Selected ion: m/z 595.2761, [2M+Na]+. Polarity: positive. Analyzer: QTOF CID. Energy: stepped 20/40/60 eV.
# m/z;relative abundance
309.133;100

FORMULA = C15H18N4O2
PRECURSOR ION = C30H36N8NaO4+
